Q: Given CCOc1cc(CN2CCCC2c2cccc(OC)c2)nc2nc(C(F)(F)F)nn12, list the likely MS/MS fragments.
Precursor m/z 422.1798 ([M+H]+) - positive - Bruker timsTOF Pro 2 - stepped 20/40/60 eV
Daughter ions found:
- tall [above 30% of base peak]: 422.1805 / 161.0967
- medium [5-30%]: 274.0912 / 246.0730 / 242.1181 / 146.0731 / 131.0496 / 129.0701 / 121.0650 / 119.0495 / 107.0493 / 91.0543
CCS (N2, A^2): 189.1
